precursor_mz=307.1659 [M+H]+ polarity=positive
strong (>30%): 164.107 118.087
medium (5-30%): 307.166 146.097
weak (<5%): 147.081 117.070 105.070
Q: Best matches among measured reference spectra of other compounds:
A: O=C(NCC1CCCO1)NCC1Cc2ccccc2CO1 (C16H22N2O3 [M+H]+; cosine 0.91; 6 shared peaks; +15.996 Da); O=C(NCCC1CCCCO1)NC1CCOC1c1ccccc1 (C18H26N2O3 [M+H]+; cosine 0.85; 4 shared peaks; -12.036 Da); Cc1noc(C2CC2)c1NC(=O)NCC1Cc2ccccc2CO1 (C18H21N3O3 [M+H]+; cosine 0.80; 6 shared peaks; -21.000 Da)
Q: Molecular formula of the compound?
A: C16H22N2O4
Q: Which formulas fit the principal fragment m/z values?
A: 164.107 C10H14NO+, 146.097 C10H12N+, 118.087 C5H12NO2+
Q: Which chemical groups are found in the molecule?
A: urea; benzene ring
Q: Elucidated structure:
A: O=C(NCC1COCCO1)NCC1Cc2ccccc2CO1
Q: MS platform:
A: Bruker timsTOF Pro 2
Q: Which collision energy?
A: 20 eV
Q: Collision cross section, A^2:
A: 172.2
